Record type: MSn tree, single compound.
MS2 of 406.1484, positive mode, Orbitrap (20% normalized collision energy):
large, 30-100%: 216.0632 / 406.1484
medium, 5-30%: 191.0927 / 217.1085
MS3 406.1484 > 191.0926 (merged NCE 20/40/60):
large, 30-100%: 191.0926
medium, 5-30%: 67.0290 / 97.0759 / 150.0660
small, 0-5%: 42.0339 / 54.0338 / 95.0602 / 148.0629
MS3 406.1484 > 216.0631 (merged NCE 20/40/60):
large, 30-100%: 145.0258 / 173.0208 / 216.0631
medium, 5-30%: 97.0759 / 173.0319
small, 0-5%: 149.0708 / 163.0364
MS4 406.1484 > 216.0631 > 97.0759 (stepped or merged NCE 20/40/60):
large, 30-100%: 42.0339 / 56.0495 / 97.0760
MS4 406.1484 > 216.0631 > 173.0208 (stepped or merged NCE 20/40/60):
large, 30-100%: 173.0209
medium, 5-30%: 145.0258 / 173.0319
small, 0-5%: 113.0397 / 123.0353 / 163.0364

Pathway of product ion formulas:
C19H19F3N5O2+ -(C10H8F3NO)-> C9H11N4O+
C19H19F3N5O2+ -(C9H10N4O)-> C10H9F3NO+ -(C2H5N)-> C8H4F3O+
Q: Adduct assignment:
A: [M+H]+
Q: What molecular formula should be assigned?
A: C19H18F3N5O2
Q: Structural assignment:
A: c1cc(=O)n(CCNC(=O)c2cccc(C(F)(F)F)c2)nc1-n1nc(C)cc1C
